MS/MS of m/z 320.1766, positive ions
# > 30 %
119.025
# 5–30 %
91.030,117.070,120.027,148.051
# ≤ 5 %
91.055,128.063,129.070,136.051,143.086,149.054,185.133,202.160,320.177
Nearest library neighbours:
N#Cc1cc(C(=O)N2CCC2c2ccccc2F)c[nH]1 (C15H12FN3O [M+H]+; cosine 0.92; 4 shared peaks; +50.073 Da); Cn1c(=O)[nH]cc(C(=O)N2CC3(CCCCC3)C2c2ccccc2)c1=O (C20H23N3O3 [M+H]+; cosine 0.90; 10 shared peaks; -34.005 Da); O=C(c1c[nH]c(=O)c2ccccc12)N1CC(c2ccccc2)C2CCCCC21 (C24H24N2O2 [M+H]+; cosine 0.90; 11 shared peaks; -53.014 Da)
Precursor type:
[M+H]+
Predicted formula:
C20H21N3O
Formula, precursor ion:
C20H22N3O+
Which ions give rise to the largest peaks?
148.051 C7H6N3O+; 119.025 C6H3N2O+; 117.070 C9H9+; 91.030 C5H3N2+
What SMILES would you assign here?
N#Cc1cc(C(=O)N2CC3(CCCCC3)C2c2ccccc2)c[nH]1
Title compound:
4-{1-phenyl-2-azaspiro[3.5]nonane-2-carbonyl}-1H-pyrrole-2-carbonitrile
Which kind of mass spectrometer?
Bruker timsTOF Pro 2
Which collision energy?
20/40/60 eV combined
CCS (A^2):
182.0
